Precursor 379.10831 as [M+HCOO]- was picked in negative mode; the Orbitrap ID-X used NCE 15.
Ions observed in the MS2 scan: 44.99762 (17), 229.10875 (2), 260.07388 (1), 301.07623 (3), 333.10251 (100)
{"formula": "C15H18N4O3S", "precursor_ion": "C16H19N4O5S-", "neutral_losses": "CH2O2 (formic acid from the adduct) to 333.10251", "smiles": "Cn1c(CNC(=O)c2cccc(C)c2)nnc1SCC(=O)OC"}
